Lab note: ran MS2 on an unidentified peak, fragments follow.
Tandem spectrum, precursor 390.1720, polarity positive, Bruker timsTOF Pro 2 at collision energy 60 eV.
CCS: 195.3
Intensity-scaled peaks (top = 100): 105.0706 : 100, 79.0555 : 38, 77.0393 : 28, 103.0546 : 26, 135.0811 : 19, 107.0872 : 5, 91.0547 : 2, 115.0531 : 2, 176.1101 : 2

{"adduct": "[M+Na]+", "precursor_ion": "C19H29NNaO4S+", "fragments": "135.0811 C9H11O+; 105.0706 C8H9+; 103.0546 C8H7+; 79.0555 C6H7+; 77.0393 C6H5+", "diagnostic_ions": "91.0547 = benzyl/tropylium, 77.0393 = phenyl", "formula": "C19H29NO4S", "smiles": "O(C)c1ccc(C)cc1CS(=O)(=O)CC(=O)N(C)C1CCCCC1C", "name": "2-[(2-methoxy-5-methylphenyl)methanesulfonyl]-N-methyl-N-(2-methylcyclohexyl)acetamide"}
